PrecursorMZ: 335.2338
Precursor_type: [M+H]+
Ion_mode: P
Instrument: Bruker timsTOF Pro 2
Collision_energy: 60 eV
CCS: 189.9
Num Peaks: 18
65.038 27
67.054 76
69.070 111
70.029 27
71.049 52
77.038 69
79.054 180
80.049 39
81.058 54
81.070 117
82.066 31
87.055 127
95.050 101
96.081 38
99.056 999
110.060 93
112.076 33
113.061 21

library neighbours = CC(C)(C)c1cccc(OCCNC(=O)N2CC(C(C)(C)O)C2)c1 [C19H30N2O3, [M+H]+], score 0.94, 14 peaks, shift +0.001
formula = C19H30N2O3
diagnostic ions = 77.038 = phenyl
smiles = CC(C)(C)c1ccccc1OCCNC(=O)N1CC(C(C)(C)O)C1
name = N-[2-(2-tert-butylphenoxy)ethyl]-3-(2-hydroxypropan-2-yl)azetidine-1-carboxamide
